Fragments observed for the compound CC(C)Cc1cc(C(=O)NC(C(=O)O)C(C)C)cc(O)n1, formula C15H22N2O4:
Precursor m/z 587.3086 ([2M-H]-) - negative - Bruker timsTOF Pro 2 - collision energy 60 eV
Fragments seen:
s (> 30 %): 150.092 [C9H12NO-],249.162 [C14H21N2O2-]
m (5–30 %): 122.097 [C8H12N-],221.166 [C13H21N2O-]
w (≤ 5 %): 293.151 [C15H21N2O4-]
CCS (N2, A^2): 246.2
